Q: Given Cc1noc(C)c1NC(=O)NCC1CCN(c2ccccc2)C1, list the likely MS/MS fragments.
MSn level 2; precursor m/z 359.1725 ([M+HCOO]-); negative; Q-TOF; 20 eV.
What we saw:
<pre>
	mz[272.141] = 100 "C15H18N3O2-"
	mz[313.168] = 73 "C17H21N4O2-"
	mz[111.056] = 9 "C5H7N2O-"
	mz[298.143] = 5
	mz[70.030] = 2 "C3H4NO-"
	mz[257.118] = 2
</pre>
